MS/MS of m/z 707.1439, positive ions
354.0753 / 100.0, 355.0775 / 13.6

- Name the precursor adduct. [2M+H]+
- Empirical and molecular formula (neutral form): C17H12ClN5O2
- Instrument: Bruker timsTOF Pro 2
- Energy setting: 20 eV
- CCS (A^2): 252.3
